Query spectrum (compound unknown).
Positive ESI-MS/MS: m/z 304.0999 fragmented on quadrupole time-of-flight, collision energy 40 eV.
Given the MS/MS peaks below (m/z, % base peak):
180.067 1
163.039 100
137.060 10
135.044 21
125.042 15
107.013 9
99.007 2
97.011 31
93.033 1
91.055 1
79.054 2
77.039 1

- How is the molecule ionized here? [M+H]+
- Which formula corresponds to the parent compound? C16H17NO3S
- Compound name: N-[1-(thiophen-3-yl)propan-2-yl]-2,3-dihydro-1,4-benzodioxine-6-carboxamide
- In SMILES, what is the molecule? CC(Cc1ccsc1)NC(=O)c1ccc2c(c1)OCCO2
